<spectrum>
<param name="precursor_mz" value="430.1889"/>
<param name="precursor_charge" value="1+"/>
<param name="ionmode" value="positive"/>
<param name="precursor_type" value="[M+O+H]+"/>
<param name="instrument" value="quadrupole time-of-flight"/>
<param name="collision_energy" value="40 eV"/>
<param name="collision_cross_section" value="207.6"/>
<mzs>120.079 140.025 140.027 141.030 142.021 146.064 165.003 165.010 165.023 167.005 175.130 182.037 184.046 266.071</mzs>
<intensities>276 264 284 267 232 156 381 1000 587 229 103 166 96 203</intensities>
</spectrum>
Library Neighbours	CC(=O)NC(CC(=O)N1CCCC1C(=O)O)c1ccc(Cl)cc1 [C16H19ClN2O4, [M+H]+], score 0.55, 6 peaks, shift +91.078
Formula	C23H28ClN3O2
Precursor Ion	C23H29ClN3O3+
Groups	amide; tertiary amine; benzene ring; pyrrolidine; aryl chloride
Smiles	C1CCCN1C(CNC(=O)CC(NC(C)=O)c1ccc(Cl)cc1)c1ccccc1
